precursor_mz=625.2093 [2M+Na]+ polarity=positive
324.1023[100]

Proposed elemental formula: C17H16FNO3
Looking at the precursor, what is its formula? C34H32F2N2NaO6+
MS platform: Bruker timsTOF Pro 2
Collision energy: stepped 20/40/60 eV
Collision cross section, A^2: 241.7
